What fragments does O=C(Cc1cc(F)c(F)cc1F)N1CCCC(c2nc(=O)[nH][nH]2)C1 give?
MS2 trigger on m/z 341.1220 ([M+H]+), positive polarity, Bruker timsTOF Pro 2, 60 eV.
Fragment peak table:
large (> 30 %): 145.0263 140.0822 98.0356 | medium (5–30 %): 125.0206 112.0512 | small (≤ 5 %): 138.0667 97.0758 95.0300
Collision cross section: 170.7
